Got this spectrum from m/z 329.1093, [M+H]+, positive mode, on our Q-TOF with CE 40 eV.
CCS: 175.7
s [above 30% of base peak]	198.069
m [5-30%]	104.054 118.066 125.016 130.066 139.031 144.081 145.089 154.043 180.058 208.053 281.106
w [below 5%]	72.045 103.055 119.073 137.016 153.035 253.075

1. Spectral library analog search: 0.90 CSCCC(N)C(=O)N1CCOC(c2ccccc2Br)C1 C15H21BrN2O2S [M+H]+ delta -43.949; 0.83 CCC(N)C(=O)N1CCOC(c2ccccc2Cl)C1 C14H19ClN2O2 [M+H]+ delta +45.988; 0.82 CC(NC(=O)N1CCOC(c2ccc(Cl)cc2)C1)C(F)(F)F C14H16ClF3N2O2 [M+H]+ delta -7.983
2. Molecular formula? C15H21ClN2O2S
3. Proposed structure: CSCCC(N)C(=O)N1CCOC(c2ccccc2Cl)C1
